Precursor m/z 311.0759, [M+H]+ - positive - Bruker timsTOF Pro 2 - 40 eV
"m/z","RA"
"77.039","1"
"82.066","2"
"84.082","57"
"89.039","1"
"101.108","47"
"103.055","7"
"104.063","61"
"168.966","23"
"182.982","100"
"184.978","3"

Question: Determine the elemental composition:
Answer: C14H19BrN2O
Question: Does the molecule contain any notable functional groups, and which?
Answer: amide, primary amine, benzene ring, pyrrolidine, aryl bromide
Question: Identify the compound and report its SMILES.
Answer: C1(CN)CCN(C(=O)CCc2ccccc2Br)C1
